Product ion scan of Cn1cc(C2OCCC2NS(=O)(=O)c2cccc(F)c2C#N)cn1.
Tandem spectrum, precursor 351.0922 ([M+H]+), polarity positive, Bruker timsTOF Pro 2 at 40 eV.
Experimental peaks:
#Peak m/z,Int.
83.062,294
84.045,999
95.062,379
96.069,215
107.061,198
111.056,227
119.061,233
121.074,297
136.088,989
137.095,239
148.029,171
148.088,215
149.052,204
167.106,666
183.987,164
224.018,160
